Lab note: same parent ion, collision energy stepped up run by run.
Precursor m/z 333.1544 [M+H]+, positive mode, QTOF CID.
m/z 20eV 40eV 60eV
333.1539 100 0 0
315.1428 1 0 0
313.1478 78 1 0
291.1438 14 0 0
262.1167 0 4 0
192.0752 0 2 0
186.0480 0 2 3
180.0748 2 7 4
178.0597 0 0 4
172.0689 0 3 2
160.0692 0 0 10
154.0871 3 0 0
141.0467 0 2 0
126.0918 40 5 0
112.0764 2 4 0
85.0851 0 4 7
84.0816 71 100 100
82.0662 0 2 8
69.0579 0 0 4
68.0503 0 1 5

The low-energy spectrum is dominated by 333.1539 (C14H20F3N4O2+), the high-energy spectrum by 84.0816 (C5H10N+).
Propose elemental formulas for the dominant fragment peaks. 313.1478 C14H19F2N4O2+; 291.1438 C12H18F3N4O+; 126.0918 C7H12NO+; 84.0816 C5H10N+. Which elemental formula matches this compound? C14H19F3N4O2. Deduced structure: CC(=O)N1CCC(C)(C(=O)Nc2c(C)c(C(F)(F)F)nn2C)C1. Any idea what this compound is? 1-acetyl-N-[1,4-dimethyl-3-(trifluoromethyl)-1H-pyrazol-5-yl]-3-methylpyrrolidine-3-carboxamide.
